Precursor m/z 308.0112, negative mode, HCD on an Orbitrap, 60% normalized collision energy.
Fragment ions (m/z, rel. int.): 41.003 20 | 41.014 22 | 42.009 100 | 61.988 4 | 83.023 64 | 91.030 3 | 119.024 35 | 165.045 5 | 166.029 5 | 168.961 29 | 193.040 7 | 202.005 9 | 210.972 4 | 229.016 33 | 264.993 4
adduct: [M-H]-
fragments: 210.972 C10H5Cl2O-, 83.023 CHN5-
formula: C12H9Cl2N5O
smiles: c1(Cl)ccc(Cl)cc1-c1ccc(CNc2nn[nH]n2)o1
